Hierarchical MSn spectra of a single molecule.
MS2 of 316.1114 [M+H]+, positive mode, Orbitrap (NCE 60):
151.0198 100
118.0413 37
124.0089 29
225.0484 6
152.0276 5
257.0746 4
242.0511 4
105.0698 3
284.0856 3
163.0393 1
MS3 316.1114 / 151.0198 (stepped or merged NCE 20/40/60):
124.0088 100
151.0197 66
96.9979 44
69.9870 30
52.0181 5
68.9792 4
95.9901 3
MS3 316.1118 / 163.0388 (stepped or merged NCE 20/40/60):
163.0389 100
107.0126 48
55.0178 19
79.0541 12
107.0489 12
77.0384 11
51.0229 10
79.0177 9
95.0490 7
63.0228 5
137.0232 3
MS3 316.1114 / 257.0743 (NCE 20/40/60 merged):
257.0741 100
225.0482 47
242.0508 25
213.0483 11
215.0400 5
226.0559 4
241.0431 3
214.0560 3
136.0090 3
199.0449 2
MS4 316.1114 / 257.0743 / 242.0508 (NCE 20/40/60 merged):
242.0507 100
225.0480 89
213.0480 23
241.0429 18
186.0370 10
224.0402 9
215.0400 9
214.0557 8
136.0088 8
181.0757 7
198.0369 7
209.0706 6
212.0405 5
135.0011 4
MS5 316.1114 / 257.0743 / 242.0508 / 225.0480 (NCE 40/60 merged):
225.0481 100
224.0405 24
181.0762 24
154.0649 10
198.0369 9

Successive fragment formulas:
C16H18N3O2S+, minus C10H13O2 gives C6H5N3S+
C16H18N3O2S+, minus C2H5NO gives C14H13N2OS+, minus CH3 gives C13H10N2OS+, minus HO gives C13H9N2S+
- Which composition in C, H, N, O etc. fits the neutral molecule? C16H17N3O2S
- State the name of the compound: N-[2-Methoxy-2-(2-methoxyphenyl)ethyl]thieno[3,2-d]pyrimidin-4-amine
- Proposed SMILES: COc1ccccc1C(CNc1ncnc2ccsc12)OC
